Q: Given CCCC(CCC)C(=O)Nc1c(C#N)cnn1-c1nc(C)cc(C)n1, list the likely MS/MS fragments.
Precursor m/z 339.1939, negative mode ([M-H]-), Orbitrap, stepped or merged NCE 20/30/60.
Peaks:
m/e        int
=====================
64.0060    4
90.0089    4
92.0246    6
106.0276   13
107.0355   3
117.0198   6
123.0555   11
157.0506   4
161.1073   15
171.0661   2
185.0818   4
215.1291   100
256.1552   2
339.1923   18
